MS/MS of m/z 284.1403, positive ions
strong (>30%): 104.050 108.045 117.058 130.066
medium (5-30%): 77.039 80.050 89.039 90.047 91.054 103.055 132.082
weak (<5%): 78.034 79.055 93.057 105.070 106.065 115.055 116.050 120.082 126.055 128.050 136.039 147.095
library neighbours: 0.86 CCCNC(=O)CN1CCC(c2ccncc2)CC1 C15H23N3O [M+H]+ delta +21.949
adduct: [M+H]+
formula: C16H17N3O2
fragments: 132.082 C9H10N+; 130.066 C9H8N+; 117.058 C8H7N+; 108.045 C6H6NO+; 104.050 C7H6N+; 103.055 C8H7+; 90.047 C7H6+; 89.039 C7H5+
smiles: Cc1cc(O)nc(C(=O)NCC2(c3ccncc3)CC2)c1
name: 6-hydroxy-4-methyl-N-{[1-(pyridin-4-yl)cyclopropyl]methyl}pyridine-2-carboxamide
instrument: Bruker timsTOF Pro 2
collision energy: 60 eV
ccs: 171.3
